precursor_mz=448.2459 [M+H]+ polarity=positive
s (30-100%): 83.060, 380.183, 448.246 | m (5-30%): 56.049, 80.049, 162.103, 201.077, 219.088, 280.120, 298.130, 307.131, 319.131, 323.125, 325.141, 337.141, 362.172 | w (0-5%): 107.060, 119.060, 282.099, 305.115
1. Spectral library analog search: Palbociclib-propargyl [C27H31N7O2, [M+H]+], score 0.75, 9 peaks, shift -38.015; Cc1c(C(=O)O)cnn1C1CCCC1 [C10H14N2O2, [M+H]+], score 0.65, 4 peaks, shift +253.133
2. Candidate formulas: C24H29N7O2 (+0.8 ppm), C14H38N7O5PS (-1.5 ppm), C18H39FNO8P (-2.5 ppm); 55 CHNOPSFCl formulas within 5 ppm
3. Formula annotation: C24H29N7O2
4. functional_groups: ketone; secondary amine; pyridine; piperazine; pyrimidine
5. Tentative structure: CC(=O)c1c(C)c2cnc(Nc3ccc(N4CCNCC4)cn3)nc2n(C2CCCC2)c1=O
6. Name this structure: Palbociclib
7. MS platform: Orbitrap ID-X, MSn scans merged into one pseudo-MS2
8. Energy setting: NCE 20/40/45/60 merged
